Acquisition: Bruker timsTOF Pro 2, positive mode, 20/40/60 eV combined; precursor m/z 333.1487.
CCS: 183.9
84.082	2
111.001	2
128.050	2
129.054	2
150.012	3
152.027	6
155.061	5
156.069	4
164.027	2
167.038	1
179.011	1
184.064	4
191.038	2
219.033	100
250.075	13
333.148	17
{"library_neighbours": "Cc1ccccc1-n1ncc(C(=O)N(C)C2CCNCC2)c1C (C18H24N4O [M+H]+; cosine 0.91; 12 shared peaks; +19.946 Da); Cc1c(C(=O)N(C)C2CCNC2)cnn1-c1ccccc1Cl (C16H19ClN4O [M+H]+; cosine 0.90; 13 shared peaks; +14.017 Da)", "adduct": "[M+H]+", "formula": "C17H21ClN4O", "precursor_ion": "C17H22ClN4O+", "fragments": "250.075 C12H13ClN3O+; 219.033 C11H8ClN2O+; 156.069 C10H8N2+", "rdbe": "9", "smiles": "Cc1c(C(=O)N(C)C2CCNCC2)cnn1-c1ccccc1Cl"}
